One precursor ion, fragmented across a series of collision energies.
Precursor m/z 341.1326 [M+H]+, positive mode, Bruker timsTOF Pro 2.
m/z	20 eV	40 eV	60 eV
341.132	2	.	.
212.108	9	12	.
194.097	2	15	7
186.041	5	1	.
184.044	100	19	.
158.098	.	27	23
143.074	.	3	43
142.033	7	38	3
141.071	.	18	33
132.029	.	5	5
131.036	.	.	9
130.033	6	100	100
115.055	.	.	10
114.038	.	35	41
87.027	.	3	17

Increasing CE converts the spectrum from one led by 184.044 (C8H10NO2S+) to one led by 130.033 (C5H8NOS+).
Fragments: 212.108 C14H14NO+; 194.097 C14H12N+; 184.044 C8H10NO2S+; 158.098 C11H12N+; 143.074 C10H9N+; 142.033 C6H8NOS+; 141.071 C11H9+; 130.033 C5H8NOS+
Formula: C19H20N2O2S
Smiles: c1cccc2c(NC(=O)CCn3c(C)c(C)sc3=O)c(C)ccc12
